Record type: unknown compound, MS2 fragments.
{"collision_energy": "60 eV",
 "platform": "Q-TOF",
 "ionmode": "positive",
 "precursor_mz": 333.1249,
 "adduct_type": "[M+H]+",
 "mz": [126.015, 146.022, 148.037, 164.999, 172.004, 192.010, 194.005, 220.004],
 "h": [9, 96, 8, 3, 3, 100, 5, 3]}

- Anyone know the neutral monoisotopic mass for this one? 332.1170
- Proposed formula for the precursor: C15H20F3N2OS+
- Which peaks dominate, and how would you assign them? 192.010 C7H5F3NS+; 148.037 C6H5F3N+; 146.022 C6H3F3N+; 126.015 C6H2F2N+
- Can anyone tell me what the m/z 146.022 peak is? C6H3F3N+
- The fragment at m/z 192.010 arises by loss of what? C8H15NO
- What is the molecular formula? C15H19F3N2OS
- Ring/double-bond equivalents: 6
- List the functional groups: amide, thioether, pyridine, trifluoromethyl
- Structure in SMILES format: O=C(CSc1ccc(C(F)(F)F)cn1)NC1CCCCCC1
- Name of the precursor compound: N-cycloheptyl-2-{[5-(trifluoromethyl)pyridin-2-yl]sulfanyl}acetamide
